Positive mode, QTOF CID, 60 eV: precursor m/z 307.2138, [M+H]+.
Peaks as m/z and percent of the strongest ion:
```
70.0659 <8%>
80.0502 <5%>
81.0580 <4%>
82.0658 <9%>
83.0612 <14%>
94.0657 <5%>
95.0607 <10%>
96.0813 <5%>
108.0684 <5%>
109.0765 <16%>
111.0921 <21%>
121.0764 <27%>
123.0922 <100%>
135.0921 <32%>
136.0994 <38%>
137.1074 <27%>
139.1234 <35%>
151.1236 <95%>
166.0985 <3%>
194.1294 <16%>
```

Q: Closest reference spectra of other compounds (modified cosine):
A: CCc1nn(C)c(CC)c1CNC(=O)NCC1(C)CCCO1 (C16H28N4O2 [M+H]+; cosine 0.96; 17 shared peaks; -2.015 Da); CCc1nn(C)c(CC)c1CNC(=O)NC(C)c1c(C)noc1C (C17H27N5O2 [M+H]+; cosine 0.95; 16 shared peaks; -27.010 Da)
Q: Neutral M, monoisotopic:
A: 306.2056
Q: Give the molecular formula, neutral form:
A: C16H26N4O2
Q: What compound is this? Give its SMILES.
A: C(C)c1nn(C)c(CC)c1CNC(=O)NC1CC2CCC1O2
